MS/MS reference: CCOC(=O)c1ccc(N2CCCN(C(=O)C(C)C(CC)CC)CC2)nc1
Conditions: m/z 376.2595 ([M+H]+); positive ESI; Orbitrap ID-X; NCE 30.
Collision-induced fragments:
mz	intensity
376.2609	9
250.1550	86
207.1126	10
193.0969	11
57.0696	100
